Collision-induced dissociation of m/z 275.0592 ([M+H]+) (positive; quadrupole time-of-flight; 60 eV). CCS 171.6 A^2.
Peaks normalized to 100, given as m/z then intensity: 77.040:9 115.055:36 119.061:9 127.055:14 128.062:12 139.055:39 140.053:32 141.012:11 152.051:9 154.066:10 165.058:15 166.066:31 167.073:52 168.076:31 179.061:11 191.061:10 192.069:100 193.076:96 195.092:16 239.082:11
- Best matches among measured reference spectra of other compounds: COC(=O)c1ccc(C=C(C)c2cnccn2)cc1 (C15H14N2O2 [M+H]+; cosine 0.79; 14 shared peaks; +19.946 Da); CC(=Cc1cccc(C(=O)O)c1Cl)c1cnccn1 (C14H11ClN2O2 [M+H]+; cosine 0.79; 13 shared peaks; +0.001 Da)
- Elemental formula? C14H11ClN2O2
- Determine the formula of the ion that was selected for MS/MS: C14H12ClN2O2+
- Which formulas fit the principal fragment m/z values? 193.076 C13H9N2+; 192.069 C13H8N2+; 115.055 C9H7+
- Proposed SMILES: CC(=Cc1ccc(C(=O)O)cc1Cl)c1cnccn1
